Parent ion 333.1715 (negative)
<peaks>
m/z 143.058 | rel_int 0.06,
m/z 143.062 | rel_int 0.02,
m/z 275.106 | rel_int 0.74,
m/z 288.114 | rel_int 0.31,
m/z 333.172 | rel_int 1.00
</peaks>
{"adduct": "[M-H]-", "candidate_formulas": "C20H22N4O (-1.8 ppm), C18H27N2O2P (-6.7 ppm), C10H25F3N6OS (+7.5 ppm); 31 CHNOPSFCl formulas within 10 ppm", "formula": "C20H22N4O", "fragments": "288.114 C18H14N3O-, 275.106 C17H13N3O-", "smiles": "CN(C)CC(NC(=O)c1ccc(-n2cccn2)cc1)c1ccccc1", "instrument": "Bruker timsTOF Pro 2", "collision_energy": "stepped 20/40/60 eV", "ccs": "191.9"}
